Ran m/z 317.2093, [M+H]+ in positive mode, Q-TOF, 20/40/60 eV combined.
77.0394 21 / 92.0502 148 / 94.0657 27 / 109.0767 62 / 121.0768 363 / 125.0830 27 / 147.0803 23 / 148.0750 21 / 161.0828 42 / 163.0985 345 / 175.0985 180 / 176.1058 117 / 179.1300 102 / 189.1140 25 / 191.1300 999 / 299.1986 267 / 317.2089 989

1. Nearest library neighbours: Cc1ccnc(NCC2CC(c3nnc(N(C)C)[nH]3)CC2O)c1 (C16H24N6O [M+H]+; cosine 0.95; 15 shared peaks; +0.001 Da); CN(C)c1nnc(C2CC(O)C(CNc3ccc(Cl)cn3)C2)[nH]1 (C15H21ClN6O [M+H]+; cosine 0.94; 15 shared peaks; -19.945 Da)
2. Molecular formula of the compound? C16H24N6O
3. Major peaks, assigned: 299.1986 C16H23N6+; 191.1300 C10H15N4+; 175.0985 C9H11N4+; 163.0985 C8H11N4+; 121.0768 C7H9N2+
4. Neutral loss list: H2O (water) to 299.1986
5. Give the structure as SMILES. Cc1cccc(NCC2CC(c3nnc(N(C)C)[nH]3)CC2O)n1
